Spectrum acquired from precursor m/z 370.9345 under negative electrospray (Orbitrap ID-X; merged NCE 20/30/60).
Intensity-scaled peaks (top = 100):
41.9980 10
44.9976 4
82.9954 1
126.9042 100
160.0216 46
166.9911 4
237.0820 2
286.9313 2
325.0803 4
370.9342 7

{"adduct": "[M-H]-", "formula": "C12H9IN2O2S", "smiles": "O=C(NNC(=O)c1ccccc1I)c1cccs1"}
